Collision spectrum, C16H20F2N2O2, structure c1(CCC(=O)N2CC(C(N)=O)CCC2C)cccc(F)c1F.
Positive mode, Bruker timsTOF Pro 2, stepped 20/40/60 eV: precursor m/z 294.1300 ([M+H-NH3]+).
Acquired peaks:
[69.0687,2] (C5H9+)
[79.0539,5] (C6H7+)
[98.0963,100] (C6H12N+)
[101.0183,3]
[101.0390,12] (C8H5+)
[115.0355,3] (C6H5F2+)
[121.0458,3]
[126.0918,40] (C7H12NO+)
[127.0991,3] (C7H13NO+)
[141.0517,7] (C8H7F2+)
[266.1341,26] (C15H18F2NO+)
[294.1259,4]
